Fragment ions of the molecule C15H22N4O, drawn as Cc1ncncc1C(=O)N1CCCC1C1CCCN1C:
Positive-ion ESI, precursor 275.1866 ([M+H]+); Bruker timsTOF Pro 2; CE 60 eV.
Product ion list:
138.129 5.1; 124.113 6.1; 122.097 6.1; 121.040 100.0; 110.097 24.2;
97.089 6.9; 96.081 27.7; 94.066 9.8; 94.029 6.2; 93.045 55.7;
91.055 9.1; 84.081 63.8; 82.066 16.9; 79.055 12.2; 77.039 12.2;
66.034 7.2
